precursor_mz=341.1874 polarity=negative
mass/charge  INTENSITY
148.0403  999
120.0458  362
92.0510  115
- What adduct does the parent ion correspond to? [M-H]-
- Monoisotopic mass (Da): 342.1943
- Which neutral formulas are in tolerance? C20H26N2O3 (+1.0 ppm), C13H32ClN4O2P (-1.4 ppm), C17H30ClF3O (+2.8 ppm), C17H30N2O3S (-8.9 ppm); 38 CHNOPSFCl formulas within 10 ppm
- Formula: C20H26N2O3
- Equivalents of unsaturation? 9
- Which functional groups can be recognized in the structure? amide; benzene ring
- Putative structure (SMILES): Cc1cc(OCC(N)=O)ccc1NC(=O)C12CC3CC(CC(C3)C1)C2
- Instrument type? Bruker timsTOF Pro 2
- Energy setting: 60 eV
- Collision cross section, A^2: 193.9
